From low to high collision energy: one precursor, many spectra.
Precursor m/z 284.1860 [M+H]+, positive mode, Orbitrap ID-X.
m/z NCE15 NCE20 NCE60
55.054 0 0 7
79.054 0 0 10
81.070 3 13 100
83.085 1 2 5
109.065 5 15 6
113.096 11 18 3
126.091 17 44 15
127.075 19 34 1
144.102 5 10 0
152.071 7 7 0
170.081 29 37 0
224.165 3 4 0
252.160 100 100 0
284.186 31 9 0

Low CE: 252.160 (C14H22NO3+) most intense. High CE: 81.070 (C6H9+) most intense.
Top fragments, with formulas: 252.160 C14H22NO3+; 170.081 C8H12NO3+; 144.102 C7H14NO2+; 127.075 C7H11O2+; 126.091 C7H12NO+; 113.096 C7H13O+; 109.065 C7H9O+; 81.070 C6H9+. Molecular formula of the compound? C15H25NO4. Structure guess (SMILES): COC1(C(=O)NC2CCC(C(=O)O)CC2)CCCCC1.
